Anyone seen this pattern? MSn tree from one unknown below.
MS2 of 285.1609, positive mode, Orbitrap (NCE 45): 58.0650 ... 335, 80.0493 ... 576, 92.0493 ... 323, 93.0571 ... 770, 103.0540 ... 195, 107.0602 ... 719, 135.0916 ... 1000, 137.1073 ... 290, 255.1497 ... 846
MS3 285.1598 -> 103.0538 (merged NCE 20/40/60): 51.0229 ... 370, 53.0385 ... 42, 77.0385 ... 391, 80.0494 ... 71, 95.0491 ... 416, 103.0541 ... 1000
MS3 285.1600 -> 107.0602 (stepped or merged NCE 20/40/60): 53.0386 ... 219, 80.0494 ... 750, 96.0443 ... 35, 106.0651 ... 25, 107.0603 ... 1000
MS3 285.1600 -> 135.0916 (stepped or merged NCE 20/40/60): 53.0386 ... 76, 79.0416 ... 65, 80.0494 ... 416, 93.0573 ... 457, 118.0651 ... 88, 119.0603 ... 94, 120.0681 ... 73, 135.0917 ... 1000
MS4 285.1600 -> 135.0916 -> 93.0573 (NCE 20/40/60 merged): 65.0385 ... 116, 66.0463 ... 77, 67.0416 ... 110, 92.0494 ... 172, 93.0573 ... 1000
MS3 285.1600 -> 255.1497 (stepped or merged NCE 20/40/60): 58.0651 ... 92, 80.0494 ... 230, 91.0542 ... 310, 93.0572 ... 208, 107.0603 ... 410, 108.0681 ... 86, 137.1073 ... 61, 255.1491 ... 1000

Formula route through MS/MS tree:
C17H21N2O2+ -(C9H14N2O2)-> C8H7+
C17H21N2O2+ -(C11H14O2)-> C6H7N2+
C17H21N2O2+ -(C9H10O2)-> C8H11N2+ -(C2H4N)-> C6H7N+
C17H21N2O2+ -(CH2O)-> C16H19N2O+
1. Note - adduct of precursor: [M+H]+
2. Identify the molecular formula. C17H20N2O2
3. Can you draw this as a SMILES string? CCN(Cc1ccncc1)C(=O)C(CO)c1ccccc1
4. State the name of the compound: tropicamide
